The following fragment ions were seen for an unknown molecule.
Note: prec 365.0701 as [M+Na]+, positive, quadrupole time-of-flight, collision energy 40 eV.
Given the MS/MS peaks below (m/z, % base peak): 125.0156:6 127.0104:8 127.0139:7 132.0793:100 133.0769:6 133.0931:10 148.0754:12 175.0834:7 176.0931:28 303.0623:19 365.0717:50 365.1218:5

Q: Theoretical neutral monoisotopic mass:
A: 342.0805
Q: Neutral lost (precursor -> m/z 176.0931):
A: C7H6ClO2S
Q: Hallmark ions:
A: 125.0156 = chlorobenzyl
Q: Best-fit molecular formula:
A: C15H19ClN2O3S
Q: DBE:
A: 7
Q: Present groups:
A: amide, sulfonamide, benzene ring, pyrrolidine, aryl chloride
Q: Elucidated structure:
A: Cc1cccc(Cl)c1S(=O)(=O)N1CC2CCCC2C1C(N)=O
